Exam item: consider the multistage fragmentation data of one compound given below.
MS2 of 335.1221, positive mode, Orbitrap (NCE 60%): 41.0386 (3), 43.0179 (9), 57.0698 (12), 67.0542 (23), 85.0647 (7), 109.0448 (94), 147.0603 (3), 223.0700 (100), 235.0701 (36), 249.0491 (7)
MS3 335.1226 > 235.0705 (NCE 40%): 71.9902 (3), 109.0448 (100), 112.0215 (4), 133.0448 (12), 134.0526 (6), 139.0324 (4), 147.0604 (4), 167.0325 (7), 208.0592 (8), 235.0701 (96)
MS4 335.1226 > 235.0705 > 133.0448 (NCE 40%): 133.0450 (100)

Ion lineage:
C17H20FN2O2S+ -(C5H8O2)-> C12H12FN2S+
- What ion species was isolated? [M+H]+
- Write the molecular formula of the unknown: C17H19FN2O2S
- Candidate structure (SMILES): c1(Cc2ccc(F)cc2)sc(NC(=O)C2CCCOC2)nc1C
